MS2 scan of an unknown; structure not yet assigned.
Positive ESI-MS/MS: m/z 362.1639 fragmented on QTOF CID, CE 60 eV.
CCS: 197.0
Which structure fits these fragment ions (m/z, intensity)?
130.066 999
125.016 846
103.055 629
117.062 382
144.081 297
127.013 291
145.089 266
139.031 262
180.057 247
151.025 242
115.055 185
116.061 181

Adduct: [M+H]+
Formula: C19H24ClN3O2
Smiles: Clc1ccc(C2CN(Cc3noc(C4CCCCC4)n3)CCO2)cc1
